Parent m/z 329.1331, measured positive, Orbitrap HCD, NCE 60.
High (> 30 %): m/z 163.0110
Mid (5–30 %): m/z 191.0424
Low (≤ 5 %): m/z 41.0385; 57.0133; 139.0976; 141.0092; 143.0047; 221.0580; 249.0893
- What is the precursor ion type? [M+H]+
- So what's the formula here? C13H15F3N6O
- Structure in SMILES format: O=C(Nc1nnc(C)n1C1CC1)c1cn(CC)nc1C(F)(F)F
